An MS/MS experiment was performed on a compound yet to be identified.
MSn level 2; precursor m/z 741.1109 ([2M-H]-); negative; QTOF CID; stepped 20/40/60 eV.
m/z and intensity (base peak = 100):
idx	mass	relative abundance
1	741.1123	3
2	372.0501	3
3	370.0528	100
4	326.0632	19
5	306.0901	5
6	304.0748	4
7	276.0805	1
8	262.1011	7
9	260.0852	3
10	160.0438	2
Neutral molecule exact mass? 371.0594
Composition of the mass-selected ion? C32H35Cl2N2O10S2-
What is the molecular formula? C16H18ClNO5S
Total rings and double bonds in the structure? 8
Canonical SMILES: c1ccc(Cl)c(CCC(=O)N2CC3(C2)C(C(=O)O)CCS3(=O)=O)c1
